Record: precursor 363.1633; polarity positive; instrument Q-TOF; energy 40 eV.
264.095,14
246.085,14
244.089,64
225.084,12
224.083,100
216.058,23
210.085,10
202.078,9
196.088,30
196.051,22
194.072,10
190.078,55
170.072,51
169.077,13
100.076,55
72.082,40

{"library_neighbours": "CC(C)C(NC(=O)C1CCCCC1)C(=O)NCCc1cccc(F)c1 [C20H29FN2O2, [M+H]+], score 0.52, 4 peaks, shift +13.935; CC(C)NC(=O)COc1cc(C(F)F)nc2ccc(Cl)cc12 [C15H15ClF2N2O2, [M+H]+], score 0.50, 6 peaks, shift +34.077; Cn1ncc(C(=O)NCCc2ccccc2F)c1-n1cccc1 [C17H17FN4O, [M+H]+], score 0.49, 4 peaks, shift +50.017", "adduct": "[M+H]+", "candidate_formulas": "C18H20F2N4O2 (+1.6 ppm), C11H23N8O4P (-5.4 ppm), C13H23FN6O3S (+6.6 ppm), C12H25ClF2N4O4 (+7.7 ppm), C15H30ClF2O3P (-8.0 ppm); 79 CHNOPSFCl formulas within 10 ppm", "formula": "C18H20F2N4O2", "precursor_ion": "C18H21F2N4O2+", "groups": "amide, tertiary amine, benzene ring, pyrazole", "smiles": "O=C(Nc1cnn(-c2ccccc2)c1C(F)F)C1CN(C2CCOC2)C1", "name": "N-[5-(difluoromethyl)-1-phenyl-1H-pyrazol-4-yl]-1-(oxolan-3-yl)azetidine-3-carboxamide"}
